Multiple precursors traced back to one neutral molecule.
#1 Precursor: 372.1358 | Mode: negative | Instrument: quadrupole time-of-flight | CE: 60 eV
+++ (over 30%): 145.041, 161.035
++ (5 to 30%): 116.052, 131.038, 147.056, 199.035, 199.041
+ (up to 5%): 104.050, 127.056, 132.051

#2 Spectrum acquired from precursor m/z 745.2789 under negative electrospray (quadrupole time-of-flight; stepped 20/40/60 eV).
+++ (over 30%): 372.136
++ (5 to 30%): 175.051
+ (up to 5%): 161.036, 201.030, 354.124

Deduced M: 373.1431 from 372.1358 as [M-H]-; 373.1431 from 745.2789 as [2M-H]-.
formula: C22H19N3O3
fragments: from the [2M-H]- precursor, 372.136 C22H18N3O3-, 201.030 C10H5N2O3-, 175.051 C9H7N2O2-, 161.036 C8H5N2O2-
smiles: CC(NC(=O)Cn1c(=O)[nH]c(=O)c2ccccc21)c1ccc2ccccc2c1
